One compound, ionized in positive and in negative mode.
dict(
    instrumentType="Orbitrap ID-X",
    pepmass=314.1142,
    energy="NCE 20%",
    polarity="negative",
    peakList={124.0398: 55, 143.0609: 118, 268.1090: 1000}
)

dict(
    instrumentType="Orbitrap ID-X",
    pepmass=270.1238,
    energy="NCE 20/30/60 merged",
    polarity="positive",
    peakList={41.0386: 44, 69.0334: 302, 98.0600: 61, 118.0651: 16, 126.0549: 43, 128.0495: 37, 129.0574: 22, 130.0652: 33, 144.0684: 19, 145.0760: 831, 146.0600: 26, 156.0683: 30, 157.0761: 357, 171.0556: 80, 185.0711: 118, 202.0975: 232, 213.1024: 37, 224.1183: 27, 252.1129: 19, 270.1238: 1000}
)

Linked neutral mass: 269.1160 from 314.1142 as [M+HCOO]-; 269.1165 from 270.1238 as [M+H]+
1. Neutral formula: C15H15N3O2
2. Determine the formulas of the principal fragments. from the [M+HCOO]- precursor, 268.1090 C15H14N3O2-, 143.0609 C9H7N2-, 124.0398 C6H6NO2-
3. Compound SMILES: n1cccc2c(NC(=O)CNC(=O)C3CC3)cccc12
